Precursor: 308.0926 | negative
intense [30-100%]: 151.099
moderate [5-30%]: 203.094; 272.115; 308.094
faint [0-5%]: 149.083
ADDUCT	[M-H]-
CANDIDATE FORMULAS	C8H13F2N7O4 (+0.5 ppm), C13H16ClN5O2 (+2.0 ppm), C13H24ClNOS2 (+3.5 ppm), C11H20FN3O2S2 (+5.8 ppm); 48 CHNOPSFCl formulas within 10 ppm
FORMULA	C13H16ClN5O2
FRAGMENTS	272.115 C13H14N5O2-; 151.099 C7H11N4-; 149.083 C7H9N4-
NEUTRAL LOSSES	ClH (hydrogen chloride) to 272.115
SMILES	Cc1noc(Cl)c1CC(=O)N1CCCC(c2nnc[nH]2)C1
NAME	2-(5-chloro-3-methyl-1,2-oxazol-4-yl)-1-[3-(4H-1,2,4-triazol-3-yl)piperidin-1-yl]ethan-1-one
INSTRUMENT	Bruker timsTOF Pro 2
COLLISION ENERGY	20 eV
CCS	166.9
